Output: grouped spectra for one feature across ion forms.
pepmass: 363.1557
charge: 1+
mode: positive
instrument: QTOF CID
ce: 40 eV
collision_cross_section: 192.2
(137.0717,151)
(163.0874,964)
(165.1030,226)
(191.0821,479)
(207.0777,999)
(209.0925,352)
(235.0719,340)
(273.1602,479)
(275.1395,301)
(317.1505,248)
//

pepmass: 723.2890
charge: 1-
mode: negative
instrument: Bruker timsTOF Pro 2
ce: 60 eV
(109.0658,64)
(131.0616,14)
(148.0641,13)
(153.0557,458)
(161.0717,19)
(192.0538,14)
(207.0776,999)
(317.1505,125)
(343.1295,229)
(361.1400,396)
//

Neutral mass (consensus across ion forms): 362.1484 from 363.1557 as [M+H]+; 362.1481 from 723.2890 as [2M-H]-
Question: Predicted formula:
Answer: C18H22N2O6
Question: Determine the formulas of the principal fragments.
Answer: from the [M+H]+ precursor, 273.1602 C16H21N2O2+, 209.0925 C10H13N2O3+, 207.0777 C10H11N2O3+, 191.0821 C10H11N2O2+, 163.0874 C9H11N2O+
Question: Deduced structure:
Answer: COc1cc(NC(=O)CC2(C(=O)O)CCCC2)ccc1N1CCOC1=O
